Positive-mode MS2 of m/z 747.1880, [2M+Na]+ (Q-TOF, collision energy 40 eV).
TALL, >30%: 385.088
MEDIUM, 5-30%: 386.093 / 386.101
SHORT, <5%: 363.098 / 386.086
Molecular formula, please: C17H13F3N4O2
